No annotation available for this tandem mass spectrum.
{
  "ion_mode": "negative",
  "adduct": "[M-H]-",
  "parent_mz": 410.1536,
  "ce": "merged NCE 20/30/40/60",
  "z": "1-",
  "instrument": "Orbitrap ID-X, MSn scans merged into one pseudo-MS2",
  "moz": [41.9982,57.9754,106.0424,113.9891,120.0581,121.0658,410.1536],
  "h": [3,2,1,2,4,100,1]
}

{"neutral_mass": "411.1617", "precursor_ion": "C22H24N3O3S-", "formula": "C22H25N3O3S", "groups": "amide, thioether, benzene ring", "smiles": "c1ccc(C)c(OCc2nnc(SCC(=O)Nc3c(C)cc(C)cc3C)o2)c1C"}
